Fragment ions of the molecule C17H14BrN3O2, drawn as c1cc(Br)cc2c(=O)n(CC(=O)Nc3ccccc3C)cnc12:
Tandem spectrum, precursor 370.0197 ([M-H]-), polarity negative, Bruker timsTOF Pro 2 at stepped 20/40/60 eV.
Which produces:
78.919 46 Br-
222.952 56 C8H4BrN2O-
236.967 100 C9H6BrN2O-
370.020 52 C17H13BrN3O2-
Collision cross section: 180.4
